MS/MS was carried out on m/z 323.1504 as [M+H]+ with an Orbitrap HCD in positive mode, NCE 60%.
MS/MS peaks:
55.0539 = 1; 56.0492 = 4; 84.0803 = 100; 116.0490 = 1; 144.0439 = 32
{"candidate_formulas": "C18H18N4O2 (+0.5 ppm), C10H22N6O4S (+2.5 ppm), C12H24Cl2N6 (-2.6 ppm), C13H19ClN8 (+3.1 ppm); 20 CHNOPSFCl formulas within 5 ppm", "formula": "C18H18N4O2", "fragments": "144.0439 C9H6NO+; 84.0803 C5H10N+; 56.0492 C3H6N+", "diagnostic_ions": "84.0803 = tetrahydropyridinium (piperidine type)", "smiles": "O=C(c1c[nH]c2ccccc12)N1CCCC(Oc2cccnn2)C1"}
